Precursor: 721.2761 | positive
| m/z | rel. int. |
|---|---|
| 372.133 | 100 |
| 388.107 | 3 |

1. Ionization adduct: [2M+Na]+
2. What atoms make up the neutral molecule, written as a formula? C20H19N3O3
3. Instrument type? Bruker timsTOF Pro 2
4. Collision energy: stepped 20/40/60 eV
5. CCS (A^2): 259.6
